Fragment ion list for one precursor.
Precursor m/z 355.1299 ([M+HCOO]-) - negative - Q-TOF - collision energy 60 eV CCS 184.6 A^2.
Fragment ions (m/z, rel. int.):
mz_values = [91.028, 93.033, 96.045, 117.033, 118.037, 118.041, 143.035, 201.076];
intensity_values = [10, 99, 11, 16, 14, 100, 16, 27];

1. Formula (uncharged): C18H18N2O3
2. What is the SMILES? NC(=O)c1cccc(C(=O)N2CCC(Oc3ccccc3)C2)c1
